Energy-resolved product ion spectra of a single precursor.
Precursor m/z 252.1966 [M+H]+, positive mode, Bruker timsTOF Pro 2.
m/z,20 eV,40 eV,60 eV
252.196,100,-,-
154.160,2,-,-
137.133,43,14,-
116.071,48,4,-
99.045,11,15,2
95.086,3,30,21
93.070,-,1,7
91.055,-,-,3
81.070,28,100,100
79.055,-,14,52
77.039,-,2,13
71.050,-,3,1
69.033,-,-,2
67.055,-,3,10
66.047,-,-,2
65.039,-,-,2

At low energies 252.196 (C15H26NO2+) dominates the spectrum; 81.070 (C6H9+) does so at high energies.
Propose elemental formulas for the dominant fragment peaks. 137.133 C10H17+; 116.071 C5H10NO2+; 99.045 C5H7O2+; 95.086 C7H11+; 81.070 C6H9+; 79.055 C6H7+; 67.055 C5H7+
From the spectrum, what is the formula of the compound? C15H25NO2
Which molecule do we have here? N-{1,7,7-trimethylbicyclo[2.2.1]heptan-2-yl}oxolane-3-carboxamide
Write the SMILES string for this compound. CC1(C)C2CCC1(C)C(NC(=O)C1CCOC1)C2
